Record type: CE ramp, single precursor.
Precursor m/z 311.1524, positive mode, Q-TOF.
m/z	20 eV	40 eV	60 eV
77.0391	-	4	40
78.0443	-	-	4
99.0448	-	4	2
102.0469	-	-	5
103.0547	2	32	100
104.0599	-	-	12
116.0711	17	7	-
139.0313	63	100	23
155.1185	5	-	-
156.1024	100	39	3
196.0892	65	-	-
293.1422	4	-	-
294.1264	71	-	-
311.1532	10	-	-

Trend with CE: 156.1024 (C8H14NO2+) dominant early, 103.0547 (C8H7+) dominant late.
adduct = [M+H]+
formula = C16H23ClN2O2
smiles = C(N)C(CO)CC(=O)N(C1CC1)C(C)c1ccccc1Cl
